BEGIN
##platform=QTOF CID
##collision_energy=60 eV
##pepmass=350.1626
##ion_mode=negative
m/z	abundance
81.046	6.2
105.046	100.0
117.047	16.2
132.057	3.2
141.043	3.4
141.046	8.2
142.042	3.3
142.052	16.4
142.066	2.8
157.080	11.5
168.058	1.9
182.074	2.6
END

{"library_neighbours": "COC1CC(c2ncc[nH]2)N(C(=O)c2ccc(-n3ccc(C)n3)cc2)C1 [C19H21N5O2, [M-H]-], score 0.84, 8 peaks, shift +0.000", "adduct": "[M-H]-", "formula": "C19H21N5O2", "fragments": "157.080 C10H9N2-; 117.047 C7H5N2-; 105.046 C6H5N2-", "groups": "amide; methoxy; benzene ring; pyrrolidine; imidazole; pyrazole", "smiles": "O(C)C1CC(c2ncc[nH]2)N(C(=O)c2ccc(-n3nccc3C)cc2)C1", "name": "1-{4-[(4R)-2-(1H-imidazol-2-yl)-4-methoxypyrrolidine-1-carbonyl]phenyl}-5-methyl-1H-pyrazole"}
